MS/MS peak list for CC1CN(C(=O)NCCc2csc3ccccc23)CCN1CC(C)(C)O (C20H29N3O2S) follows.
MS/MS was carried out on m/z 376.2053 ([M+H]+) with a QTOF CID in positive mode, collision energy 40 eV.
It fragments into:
# mass	Intensity
84.082	10
86.097	2
98.085	2
98.097	16
99.093	5
100.113	7
112.113	3
126.128	3
139.087	4
140.131	7
155.155	100
161.042	12
173.165	58
181.134	5
199.145	4
287.122	4
CCS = 182.4
